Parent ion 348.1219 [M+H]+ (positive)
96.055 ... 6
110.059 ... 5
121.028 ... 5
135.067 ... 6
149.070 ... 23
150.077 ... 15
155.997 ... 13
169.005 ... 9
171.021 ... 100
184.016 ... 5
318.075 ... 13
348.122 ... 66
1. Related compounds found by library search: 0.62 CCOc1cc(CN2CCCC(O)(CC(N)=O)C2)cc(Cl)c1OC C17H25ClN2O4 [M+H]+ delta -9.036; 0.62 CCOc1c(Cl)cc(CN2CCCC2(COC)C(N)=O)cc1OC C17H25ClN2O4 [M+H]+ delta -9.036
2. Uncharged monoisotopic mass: 347.1149
3. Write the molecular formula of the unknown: C16H18ClN5O2
4. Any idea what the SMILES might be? CCOc1c(Cl)cc(CNc2ccc3nc(C)nn3n2)cc1OC
5. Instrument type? Orbitrap ID-X
6. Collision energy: merged NCE 20/45/60
